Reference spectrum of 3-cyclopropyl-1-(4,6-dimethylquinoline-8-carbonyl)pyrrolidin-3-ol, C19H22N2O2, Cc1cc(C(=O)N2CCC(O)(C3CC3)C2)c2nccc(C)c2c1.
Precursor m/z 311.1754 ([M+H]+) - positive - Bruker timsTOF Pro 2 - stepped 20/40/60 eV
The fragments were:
peaks = [(116.0496, 2, "C8H6N+"), (127.0545, 5, "C10H7+"), (128.0622, 11), (129.0702, 14), (141.0578, 6, "C10H7N+"), (154.0656, 8, "C11H8N+"), (155.0723, 4, "C11H9N+"), (156.0813, 38, "C11H10N+"), (184.0764, 100, "C12H10NO+"), (293.1655, 39, "C19H21N2O+"), (311.1759, 20, "C19H23N2O2+")]
Ion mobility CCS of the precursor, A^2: 176.7
